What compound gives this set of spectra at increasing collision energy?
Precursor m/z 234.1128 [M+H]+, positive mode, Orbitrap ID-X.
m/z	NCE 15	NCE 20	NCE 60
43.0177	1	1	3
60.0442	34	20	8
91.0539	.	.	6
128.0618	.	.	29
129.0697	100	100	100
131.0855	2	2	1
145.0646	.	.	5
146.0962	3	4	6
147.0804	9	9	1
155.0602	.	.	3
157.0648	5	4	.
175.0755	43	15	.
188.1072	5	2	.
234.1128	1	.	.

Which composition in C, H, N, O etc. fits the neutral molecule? C13H15NO3. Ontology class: Benzenoids / Naphthalenes. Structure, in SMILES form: CC(=O)NC1(C(=O)O)CCCc2ccccc21.
